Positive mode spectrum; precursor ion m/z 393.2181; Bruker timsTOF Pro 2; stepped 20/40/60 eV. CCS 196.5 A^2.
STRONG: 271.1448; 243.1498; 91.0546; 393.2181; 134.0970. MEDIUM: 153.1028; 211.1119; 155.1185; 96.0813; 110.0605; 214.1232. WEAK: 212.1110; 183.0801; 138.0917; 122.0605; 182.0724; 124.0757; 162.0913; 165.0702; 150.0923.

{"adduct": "[M+H]+", "precursor_ion": "C24H29N2O3+", "fragments": "271.1448 C16H19N2O2+, 243.1498 C15H19N2O+, 153.1028 C8H13N2O+, 134.0970 C9H12N+, 91.0546 C7H7+", "diagnostic_ions": "91.0546 = benzyl/tropylium", "formula": "C24H28N2O3", "rdbe": "12", "groups": "amide; lactam; benzene ring; piperidine", "smiles": "C(Oc1ccccc1CC)(C(=O)N1CCCC2(CNC(=O)C2)C1)c1ccccc1"}
